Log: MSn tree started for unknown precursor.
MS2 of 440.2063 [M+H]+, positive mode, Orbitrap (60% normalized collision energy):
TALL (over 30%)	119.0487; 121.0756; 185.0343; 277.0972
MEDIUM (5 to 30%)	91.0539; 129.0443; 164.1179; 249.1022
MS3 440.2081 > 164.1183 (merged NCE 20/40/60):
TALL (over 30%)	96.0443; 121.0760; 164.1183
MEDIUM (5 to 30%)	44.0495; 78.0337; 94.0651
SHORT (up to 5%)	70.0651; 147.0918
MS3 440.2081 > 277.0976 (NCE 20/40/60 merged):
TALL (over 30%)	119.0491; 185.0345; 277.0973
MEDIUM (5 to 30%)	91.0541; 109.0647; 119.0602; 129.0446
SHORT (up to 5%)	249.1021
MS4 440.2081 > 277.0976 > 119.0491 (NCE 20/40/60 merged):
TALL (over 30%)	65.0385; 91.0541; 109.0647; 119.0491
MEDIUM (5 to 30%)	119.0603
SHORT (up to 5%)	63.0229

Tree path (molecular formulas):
C26H26N5O2+ -(C17H12N2O2)-> C9H14N3+
C26H26N5O2+ -(C9H13N3)-> C17H13N2O2+ -(C9H6N2O)-> C8H7O+
formula: C26H25N5O2
smiles: Cc1cccc(C(=O)Nc2c(C(=O)N3CCN(c4ccccn4)CC3)[nH]c3ccccc23)c1
